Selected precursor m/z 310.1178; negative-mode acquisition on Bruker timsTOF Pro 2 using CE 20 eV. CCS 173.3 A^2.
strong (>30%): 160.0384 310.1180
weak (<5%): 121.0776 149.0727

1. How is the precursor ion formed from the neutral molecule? [M-H]-
2. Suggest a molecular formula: C15H16F3N3O
3. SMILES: Cc1nc(C(F)(F)F)ccc1C(=O)NCc1ccc(C)n1C
